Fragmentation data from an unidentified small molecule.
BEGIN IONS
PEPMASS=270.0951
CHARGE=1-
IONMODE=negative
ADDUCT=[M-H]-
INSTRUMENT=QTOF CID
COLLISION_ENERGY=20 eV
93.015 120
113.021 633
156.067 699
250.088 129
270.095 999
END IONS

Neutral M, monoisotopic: 271.1020. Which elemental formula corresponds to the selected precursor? C13H14F2NO3-. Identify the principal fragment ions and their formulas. 250.088 C13H13FNO3-, 156.067 C7H10NO3-, 113.021 C6H3F2-, 93.015 C6H2F-. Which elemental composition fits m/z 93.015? C6H2F-. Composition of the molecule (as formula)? C13H15F2NO3. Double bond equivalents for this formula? 6. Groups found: amide, alcohol, benzene ring, aryl fluoride. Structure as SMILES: O=C(NCC1(O)CCOCC1)c1cc(F)ccc1F.
